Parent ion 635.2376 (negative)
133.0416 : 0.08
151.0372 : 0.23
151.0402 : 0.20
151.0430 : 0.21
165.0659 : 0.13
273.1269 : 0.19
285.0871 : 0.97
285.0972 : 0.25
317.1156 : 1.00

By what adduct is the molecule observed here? [2M-H]-. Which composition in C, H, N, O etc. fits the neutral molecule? C16H18N2O5. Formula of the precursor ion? C32H35N4O10-. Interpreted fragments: 317.1156 C16H17N2O5-; 285.0871 C15H13N2O4-; 165.0659 C8H9N2O2-; 151.0430 C11H5N-; 151.0402 C8H7O3-. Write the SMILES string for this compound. COC(=O)Nc1cccc(NC(=O)C2CC=CCC2C(=O)O)c1. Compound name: 6-({3-[(methoxycarbonyl)amino]phenyl}carbamoyl)cyclohex-3-ene-1-carboxylic acid. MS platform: Bruker timsTOF Pro 2. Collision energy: 40 eV. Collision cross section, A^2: 234.2.
